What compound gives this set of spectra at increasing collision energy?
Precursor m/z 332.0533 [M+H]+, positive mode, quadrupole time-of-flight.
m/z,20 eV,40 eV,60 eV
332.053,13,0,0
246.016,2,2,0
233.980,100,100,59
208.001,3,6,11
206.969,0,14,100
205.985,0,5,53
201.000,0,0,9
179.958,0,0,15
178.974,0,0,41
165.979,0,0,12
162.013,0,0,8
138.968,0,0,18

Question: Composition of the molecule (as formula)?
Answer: C15H13N3O2S2
Question: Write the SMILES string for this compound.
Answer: n1c(NC(=O)C2CCOC2C=C)sc2c1ccc1scnc12
